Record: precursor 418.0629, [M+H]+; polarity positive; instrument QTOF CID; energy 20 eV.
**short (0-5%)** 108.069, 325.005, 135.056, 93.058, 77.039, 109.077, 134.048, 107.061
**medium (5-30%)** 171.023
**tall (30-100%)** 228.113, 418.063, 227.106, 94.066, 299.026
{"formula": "C19H16ClN3O4S", "smiles": "O=C(Nc1ccccc1)Nc1cccc(NS(=O)(=O)c2cccc(Cl)c2O)c1"}
